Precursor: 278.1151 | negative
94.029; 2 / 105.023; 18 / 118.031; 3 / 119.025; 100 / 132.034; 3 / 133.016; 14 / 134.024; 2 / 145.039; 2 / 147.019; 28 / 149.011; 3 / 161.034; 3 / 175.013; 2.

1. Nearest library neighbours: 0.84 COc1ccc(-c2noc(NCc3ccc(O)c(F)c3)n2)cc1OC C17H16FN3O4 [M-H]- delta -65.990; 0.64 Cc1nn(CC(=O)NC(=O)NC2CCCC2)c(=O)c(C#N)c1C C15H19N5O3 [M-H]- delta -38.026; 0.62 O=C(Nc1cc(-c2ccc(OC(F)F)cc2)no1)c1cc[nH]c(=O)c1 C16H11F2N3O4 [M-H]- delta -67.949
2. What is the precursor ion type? [M-H]-
3. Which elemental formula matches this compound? C13H17N3O4
4. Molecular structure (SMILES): COc1ccc(-c2noc(NCC(C)O)n2)cc1OC
5. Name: 1-{[3-(3,4-dimethoxyphenyl)-1,2,4-oxadiazol-5-yl]amino}propan-2-ol
6. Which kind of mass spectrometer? Bruker timsTOF Pro 2
7. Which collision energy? 60 eV
8. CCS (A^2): 170.8
